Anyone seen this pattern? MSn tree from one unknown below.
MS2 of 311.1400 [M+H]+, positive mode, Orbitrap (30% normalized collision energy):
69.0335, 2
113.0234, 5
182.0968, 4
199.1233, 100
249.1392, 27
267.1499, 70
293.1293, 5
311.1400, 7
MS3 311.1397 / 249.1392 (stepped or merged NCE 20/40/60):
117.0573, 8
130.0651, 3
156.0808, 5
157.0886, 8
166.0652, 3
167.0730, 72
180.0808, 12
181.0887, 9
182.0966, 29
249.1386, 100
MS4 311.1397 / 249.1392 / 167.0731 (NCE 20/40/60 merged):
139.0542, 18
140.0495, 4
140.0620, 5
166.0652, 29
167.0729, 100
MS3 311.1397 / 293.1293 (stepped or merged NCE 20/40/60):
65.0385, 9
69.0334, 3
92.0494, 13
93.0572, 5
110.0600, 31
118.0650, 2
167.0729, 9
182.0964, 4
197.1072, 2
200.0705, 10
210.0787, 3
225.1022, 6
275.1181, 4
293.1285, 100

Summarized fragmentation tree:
C18H19N2O3+, minus CH2O3 gives C17H17N2+, minus C5H8N gives C12H9N+
C18H19N2O3+, minus H2O gives C18H17N2O2+
1. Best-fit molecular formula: C18H18N2O3
2. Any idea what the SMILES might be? Cc1ccc(Cc2ccccn2)cc1NC(=O)C1(C(=O)O)CC1
